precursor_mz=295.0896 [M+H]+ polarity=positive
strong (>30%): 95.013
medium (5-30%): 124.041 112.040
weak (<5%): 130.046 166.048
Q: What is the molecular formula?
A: C14H12F2N2O3
Q: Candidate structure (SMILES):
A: O=C(CCNC(=O)c1ccco1)Nc1ccc(F)c(F)c1
Q: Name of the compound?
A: N-(3,4-difluorophenyl)-3-[(furan-2-yl)formamido]propanamide
Q: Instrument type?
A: Bruker timsTOF Pro 2
Q: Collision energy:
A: 40 eV
Q: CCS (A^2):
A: 165.5
